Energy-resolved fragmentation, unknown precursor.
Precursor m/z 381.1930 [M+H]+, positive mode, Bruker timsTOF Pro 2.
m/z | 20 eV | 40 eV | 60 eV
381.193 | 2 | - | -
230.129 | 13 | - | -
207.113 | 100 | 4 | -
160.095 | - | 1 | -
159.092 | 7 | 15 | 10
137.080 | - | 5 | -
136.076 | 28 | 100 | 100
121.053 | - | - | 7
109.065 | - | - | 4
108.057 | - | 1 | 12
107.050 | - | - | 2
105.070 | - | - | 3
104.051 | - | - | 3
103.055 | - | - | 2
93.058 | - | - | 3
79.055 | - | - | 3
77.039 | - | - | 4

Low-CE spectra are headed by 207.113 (C11H15N2O2+); high-CE spectra are headed by 136.076 (C8H10NO+).
Q: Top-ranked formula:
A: C21H24N4O3
Q: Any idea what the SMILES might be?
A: n1c(-c2ccc(CC)cc2)noc1CN(C)CC(=O)Nc1cccc(OC)c1
